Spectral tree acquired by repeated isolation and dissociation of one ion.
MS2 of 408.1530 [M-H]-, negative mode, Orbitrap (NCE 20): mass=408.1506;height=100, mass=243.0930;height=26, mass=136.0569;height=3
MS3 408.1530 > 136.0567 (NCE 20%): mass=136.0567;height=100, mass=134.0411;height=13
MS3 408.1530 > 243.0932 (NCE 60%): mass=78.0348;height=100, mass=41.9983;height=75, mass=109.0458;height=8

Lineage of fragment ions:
C23H20F2N3O2- -(C15H13FN2O2)-> C8H7FN-
Which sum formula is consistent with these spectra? C23H21F2N3O2. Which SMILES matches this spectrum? Cc1cc(CNC(=O)c2cncc(C(=O)NCc3ccc(F)c(C)c3)c2)ccc1F.
